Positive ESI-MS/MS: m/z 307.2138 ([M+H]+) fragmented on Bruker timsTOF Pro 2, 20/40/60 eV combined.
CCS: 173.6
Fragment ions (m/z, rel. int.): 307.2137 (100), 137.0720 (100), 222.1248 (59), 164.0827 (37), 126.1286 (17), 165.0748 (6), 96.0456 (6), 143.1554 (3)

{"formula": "C16H26N4O2", "smiles": "Cc1nc(C)c(CC(=O)NC(C)CN2CCCCC2)c(=O)[nH]1"}
